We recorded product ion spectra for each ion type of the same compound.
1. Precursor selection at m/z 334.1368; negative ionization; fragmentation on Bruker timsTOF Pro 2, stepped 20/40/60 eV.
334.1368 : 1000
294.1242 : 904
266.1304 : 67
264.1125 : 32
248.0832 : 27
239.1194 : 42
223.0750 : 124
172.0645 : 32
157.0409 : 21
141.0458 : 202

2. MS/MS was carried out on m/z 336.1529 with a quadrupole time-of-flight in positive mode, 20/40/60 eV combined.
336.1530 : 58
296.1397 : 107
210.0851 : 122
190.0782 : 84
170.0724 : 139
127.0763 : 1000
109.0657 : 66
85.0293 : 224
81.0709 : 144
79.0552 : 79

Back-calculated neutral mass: 335.1441 from 334.1368 as [M-H]-, 335.1456 from 336.1529 as [M+H]+.
{"formula": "C17H19F2N3O2", "fragments": "from the [M+H]+ precursor, 210.0851 C10H10F2N3+, 170.0724 C7H9FN3O+, 127.0763 C7H11O2+, 85.0293 C4H5O2+, 81.0709 C6H9+", "smiles": "N(C(=O)CCC1CCCO1)c1cnn(-c2ccccc2)c1C(F)F", "name": "N-[5-(difluoromethyl)-1-phenyl-1H-pyrazol-4-yl]-3-(oxolan-2-yl)propanamide"}
